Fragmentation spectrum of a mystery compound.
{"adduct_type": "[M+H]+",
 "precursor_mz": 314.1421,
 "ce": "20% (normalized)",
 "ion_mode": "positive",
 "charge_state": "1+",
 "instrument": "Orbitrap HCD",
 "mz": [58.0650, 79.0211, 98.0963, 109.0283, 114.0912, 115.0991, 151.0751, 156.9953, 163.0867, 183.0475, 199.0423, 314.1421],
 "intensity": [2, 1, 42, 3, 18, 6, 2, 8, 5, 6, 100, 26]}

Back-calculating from [M+H]+, 314.1421 - 1.0073 yields a neutral mass of 313.1348 Da.
formula_candidates=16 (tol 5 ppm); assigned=C15H23NO4S; error=+0.1 ppm; rdbe=5
Interpretation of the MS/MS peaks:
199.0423 C9H11O3S+, loss of C6H13NO
183.0475 C9H11O2S+, loss of C6H13NO2
156.9953 C6H5O3S+, loss of C9H19NO
115.0991 C6H13NO+, loss of C9H11O3S
114.0912 C6H12NO+, loss of C9H12O3S
98.0963 C6H12N+, loss of C9H12O4S
Fragment-to-structure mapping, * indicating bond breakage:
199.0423 *S(=O)(=O)c1ccc(OCCC)cc1
156.9953 *Oc1ccc(S(*)(=O)=O)cc1
115.0991 *N1CC(C)OC(C)C1
114.0912 *N1CC(C)OC(C)C1
Identified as 2,6-dimethyl-4-[(4-propoxyphenyl)sulfonyl]morpholine (C15H23NO4S); SMILES: CCCOc1ccc(S(=O)(=O)N2CC(C)OC(C)C2)cc1
Be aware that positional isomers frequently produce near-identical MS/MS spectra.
